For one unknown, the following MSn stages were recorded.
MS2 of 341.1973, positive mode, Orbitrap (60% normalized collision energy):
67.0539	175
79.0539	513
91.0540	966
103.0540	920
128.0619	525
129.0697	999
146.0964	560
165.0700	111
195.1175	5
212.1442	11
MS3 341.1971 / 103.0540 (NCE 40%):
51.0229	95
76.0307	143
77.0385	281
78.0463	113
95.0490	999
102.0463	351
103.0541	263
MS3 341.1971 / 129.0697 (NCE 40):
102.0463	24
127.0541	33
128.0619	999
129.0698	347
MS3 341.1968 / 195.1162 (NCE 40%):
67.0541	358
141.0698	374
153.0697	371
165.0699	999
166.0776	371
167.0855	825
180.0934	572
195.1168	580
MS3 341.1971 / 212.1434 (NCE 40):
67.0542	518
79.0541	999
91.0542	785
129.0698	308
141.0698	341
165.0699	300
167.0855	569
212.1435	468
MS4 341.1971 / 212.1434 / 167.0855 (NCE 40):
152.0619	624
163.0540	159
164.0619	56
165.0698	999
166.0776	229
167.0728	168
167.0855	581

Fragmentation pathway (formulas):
C19H25N4O2+, minus C11H18N4O2 gives C8H7+
1. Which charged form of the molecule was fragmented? [M+H]+
2. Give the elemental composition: C19H24N4O2
3. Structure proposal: O=C(NC1CC1)C(c1ccccc1)n1cc(C2(O)CCCCC2)nn1
